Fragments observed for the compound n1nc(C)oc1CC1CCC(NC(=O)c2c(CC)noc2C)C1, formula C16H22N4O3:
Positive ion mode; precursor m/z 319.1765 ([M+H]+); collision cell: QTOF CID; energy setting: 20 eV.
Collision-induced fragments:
m/z: 96.0450 112.0762 126.0917 138.0555 165.1029 194.0934 208.1088 319.1773
height: 17 8 14 100 62 6 51 80
CCS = 177.0
